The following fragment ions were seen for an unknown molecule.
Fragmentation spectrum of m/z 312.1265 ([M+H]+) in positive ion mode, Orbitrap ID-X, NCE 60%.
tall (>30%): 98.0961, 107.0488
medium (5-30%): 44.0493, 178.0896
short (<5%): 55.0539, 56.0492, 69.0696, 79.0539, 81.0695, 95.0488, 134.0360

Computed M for [M+H]+: 312.1265 - 1.0073 = 311.1192
Taking C15H21NO4S from the 19 candidates at 5 ppm (+0.3 ppm error, RDBE 6).
Assigned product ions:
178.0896 C7H16NO2S+, loss of C8H6O2
107.0488 C7H7O+, loss of C8H15NO3S; hydroxybenzyl
98.0961 C6H12N+, loss of C9H10O4S
95.0488 C6H7O+, loss of C9H15NO3S
44.0493 C2H6N+, loss of C13H16O4S
Here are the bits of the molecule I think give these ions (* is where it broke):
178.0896 *N1CCCC(S(C)(=O)=O)CC1
107.0488 *Cc1ccc(O)cc1
98.0961 *C1CCCN(*)CC1
95.0488 *c1ccc(O)cc1
Hence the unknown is CS(=O)(=O)C1CCCN(C(=O)Cc2ccc(O)cc2)CC1, corresponding to C15H21NO4S.
